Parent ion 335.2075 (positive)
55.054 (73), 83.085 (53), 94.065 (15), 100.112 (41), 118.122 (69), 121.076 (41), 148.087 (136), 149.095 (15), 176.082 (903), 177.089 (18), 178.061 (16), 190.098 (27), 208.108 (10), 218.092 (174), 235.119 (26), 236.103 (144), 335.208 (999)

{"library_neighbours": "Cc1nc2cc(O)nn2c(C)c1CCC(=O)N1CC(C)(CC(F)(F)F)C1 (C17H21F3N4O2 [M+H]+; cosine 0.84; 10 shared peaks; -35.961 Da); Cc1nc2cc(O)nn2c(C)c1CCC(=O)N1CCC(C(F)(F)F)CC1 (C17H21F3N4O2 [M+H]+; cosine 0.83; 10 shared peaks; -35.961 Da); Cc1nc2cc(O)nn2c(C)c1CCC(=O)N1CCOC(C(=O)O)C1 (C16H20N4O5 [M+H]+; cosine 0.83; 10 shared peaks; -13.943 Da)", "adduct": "[M+H]+", "formula": "C17H26N4O3", "fragments": "218.092 C11H12N3O2+; 176.082 C9H10N3O+; 148.087 C8H10N3+", "groups": "amide; alcohol; pyrazole; pyrimidine", "smiles": "CCC(C)C(CO)NC(=O)CCc1c(C)nc2cc(=O)[nH]n2c1C", "instrument": "Orbitrap ID-X", "collision_energy": "merged NCE 20/45/60"}
